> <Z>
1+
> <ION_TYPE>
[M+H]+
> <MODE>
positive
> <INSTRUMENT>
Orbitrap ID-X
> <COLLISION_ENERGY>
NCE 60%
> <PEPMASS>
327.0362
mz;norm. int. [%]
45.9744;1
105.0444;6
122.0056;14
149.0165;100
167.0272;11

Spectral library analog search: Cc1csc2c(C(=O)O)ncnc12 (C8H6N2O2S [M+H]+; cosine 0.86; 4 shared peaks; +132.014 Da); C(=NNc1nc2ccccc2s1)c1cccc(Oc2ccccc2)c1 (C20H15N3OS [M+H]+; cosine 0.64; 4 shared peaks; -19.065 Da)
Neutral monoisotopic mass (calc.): 326.0296
Which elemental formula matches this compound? C15H10N4OS2
Please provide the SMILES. O=c1nc(SCc2cccc3nsnc23)[nH]c2ccccc12
